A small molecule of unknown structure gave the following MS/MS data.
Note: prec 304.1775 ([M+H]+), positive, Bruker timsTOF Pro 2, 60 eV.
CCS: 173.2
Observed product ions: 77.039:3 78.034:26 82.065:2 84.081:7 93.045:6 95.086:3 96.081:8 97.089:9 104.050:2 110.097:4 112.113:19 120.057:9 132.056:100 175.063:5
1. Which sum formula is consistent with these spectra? C15H21N5O2
2. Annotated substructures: alcohol; urea; pyridine; pyrrolidine
3. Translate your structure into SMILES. c1ccc2nnc(CNC(=O)N3CCCC3C(C)(C)O)n2c1
4. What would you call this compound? 2-(2-hydroxypropan-2-yl)-N-({[1,2,4]triazolo[4,3-a]pyridin-3-yl}methyl)pyrrolidine-1-carboxamide
